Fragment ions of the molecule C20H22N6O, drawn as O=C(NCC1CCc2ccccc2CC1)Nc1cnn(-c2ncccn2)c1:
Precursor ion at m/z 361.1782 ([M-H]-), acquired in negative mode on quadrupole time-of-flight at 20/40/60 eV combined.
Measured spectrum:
mz:133.0540 ab:6
mz:160.0632 ab:100 (C7H6N5-)
mz:186.0402 ab:8 (C8H4N5O-)
mz:361.1793 ab:56 (C20H21N6O-)
Collision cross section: 202.2
